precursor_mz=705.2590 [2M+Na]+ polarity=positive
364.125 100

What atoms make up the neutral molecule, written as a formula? C16H18F3N3O2
Instrument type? Bruker timsTOF Pro 2
CE: stepped 20/40/60 eV
Collision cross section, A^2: 253.3
